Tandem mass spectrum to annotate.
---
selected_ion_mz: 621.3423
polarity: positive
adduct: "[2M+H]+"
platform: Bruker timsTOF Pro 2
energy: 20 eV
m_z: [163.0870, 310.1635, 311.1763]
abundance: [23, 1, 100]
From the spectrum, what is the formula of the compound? C19H22N2O2
Propose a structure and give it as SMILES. NC(=O)c1cccc(CNCC2CCOC2c2ccccc2)c1
